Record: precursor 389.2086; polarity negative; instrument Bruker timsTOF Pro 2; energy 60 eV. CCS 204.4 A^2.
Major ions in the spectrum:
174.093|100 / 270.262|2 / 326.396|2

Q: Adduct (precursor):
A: [M+HCOO]-
Q: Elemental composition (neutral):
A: C20H28N2O3
Q: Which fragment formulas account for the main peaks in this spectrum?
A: 174.093 C11H12NO-
Q: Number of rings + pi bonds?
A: 8
Q: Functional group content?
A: amide; lactam; benzene ring
Q: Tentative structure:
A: CCC1(CNC(=O)Cc2cccc(N3CCCC3=O)c2)CCOCC1
